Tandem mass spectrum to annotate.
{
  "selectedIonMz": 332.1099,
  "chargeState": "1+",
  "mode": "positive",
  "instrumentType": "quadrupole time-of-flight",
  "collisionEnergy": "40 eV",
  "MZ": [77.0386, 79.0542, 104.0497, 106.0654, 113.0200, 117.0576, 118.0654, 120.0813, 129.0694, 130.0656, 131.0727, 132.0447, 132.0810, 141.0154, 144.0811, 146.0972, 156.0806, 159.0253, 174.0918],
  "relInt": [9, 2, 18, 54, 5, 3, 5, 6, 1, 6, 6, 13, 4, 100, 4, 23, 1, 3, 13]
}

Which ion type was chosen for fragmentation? [M+H]+. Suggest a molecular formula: C18H15F2NO3. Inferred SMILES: c1ccccc1N1CC(COC(=O)c2c(F)cccc2F)CC1=O. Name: (5-oxo-1-phenylpyrrolidin-3-yl)methyl 2,6-difluorobenzoate.
